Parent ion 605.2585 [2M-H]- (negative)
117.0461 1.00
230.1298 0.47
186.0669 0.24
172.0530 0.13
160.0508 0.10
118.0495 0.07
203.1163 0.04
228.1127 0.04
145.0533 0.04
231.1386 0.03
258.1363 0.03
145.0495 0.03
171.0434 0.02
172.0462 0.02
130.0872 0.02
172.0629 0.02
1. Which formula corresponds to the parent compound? C14H17N5O3
2. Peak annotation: 145.0533 C7H5N4-
3. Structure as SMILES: C(C(C)C)C(NC(=O)c1ccc(-n2cnnn2)cc1)C(=O)O
4. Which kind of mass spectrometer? Bruker timsTOF Pro 2
5. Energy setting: 60 eV
6. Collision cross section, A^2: 244.2
